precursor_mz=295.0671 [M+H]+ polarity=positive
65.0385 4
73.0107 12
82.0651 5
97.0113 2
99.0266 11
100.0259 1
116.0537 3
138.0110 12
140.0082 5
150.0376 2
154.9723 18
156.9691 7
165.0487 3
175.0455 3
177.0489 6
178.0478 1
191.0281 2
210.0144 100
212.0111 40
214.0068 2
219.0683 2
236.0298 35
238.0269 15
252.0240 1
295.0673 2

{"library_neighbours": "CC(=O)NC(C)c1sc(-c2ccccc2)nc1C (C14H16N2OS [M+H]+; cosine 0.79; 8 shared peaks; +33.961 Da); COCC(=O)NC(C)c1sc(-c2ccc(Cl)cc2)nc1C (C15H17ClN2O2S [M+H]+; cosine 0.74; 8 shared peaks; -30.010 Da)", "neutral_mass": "294.0594", "formula": "C14H15ClN2OS", "precursor_ion": "C14H16ClN2OS+", "smiles": "CC(=O)NC(C)c1sc(-c2ccc(Cl)cc2)nc1C", "instrument": "Bruker timsTOF Pro 2", "collision_energy": "40 eV", "ccs": "169.0"}
